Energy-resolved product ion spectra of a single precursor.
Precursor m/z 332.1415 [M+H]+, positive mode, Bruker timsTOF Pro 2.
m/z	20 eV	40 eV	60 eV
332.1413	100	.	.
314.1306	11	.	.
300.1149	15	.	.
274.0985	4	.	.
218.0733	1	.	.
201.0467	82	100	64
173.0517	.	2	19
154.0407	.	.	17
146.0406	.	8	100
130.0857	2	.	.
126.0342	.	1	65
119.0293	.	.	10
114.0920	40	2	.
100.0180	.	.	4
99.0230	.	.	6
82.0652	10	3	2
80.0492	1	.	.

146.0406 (C9H5FN+) becomes the base peak at high energy, while 332.1413 (C17H19FN3O3+) holds that role at low energy.
{"fragments": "314.1306 C17H17FN3O2+, 300.1149 C16H15FN3O2+, 201.0467 C11H6FN2O+, 173.0517 C10H6FN2+, 146.0406 C9H5FN+, 114.0920 C6H12NO+, 82.0652 C5H8N+", "formula": "C17H18FN3O3", "smiles": "COC1CC(CO)N(C(=O)c2ccc(-c3cncnc3)cc2F)C1"}
